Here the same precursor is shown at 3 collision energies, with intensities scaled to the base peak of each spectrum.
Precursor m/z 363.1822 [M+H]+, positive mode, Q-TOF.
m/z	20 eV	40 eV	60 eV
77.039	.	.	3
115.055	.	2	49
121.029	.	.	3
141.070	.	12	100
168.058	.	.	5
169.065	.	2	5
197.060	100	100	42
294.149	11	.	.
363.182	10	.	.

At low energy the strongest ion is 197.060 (C13H9O2+), but at high energy 141.070 (C11H9+) outgrows it.
FRAGMENTS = 294.149 C19H20NO2+; 197.060 C13H9O2+; 141.070 C11H9+
FORMULA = C21H22N4O2
SMILES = O=C(c1ccc(Oc2ccccc2)cc1)N1CCCC(Cn2ccnn2)C1
